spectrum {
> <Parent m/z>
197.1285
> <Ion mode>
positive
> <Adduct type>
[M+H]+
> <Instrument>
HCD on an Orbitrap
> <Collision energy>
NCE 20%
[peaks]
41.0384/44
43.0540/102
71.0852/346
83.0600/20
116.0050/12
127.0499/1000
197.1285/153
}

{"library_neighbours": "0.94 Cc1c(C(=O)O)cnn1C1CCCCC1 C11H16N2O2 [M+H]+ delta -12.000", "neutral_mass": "196.1212", "candidate_formulas": "C10H16N2O2 (+0.2 ppm), C5H17ClN6 (+4.6 ppm)", "formula": "C10H16N2O2", "groups": "carboxylic acid; pyrazole", "smiles": "Cc1c(C(=O)O)cnn1C(C)C(C)C"}
